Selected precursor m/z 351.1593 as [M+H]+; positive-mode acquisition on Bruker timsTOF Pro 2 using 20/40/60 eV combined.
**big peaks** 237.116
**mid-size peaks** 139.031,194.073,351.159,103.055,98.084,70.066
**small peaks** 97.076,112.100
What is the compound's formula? C17H23ClN4O2
Functional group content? methoxy; tertiary amine; benzene ring; piperazine; aryl chloride
Any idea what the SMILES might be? COCc1noc(CN2CCN(CCc3ccc(Cl)cc3)CC2)n1
Name: 1-[2-(4-chlorophenyl)ethyl]-4-{[3-(methoxymethyl)-1,2,4-oxadiazol-5-yl]methyl}piperazine
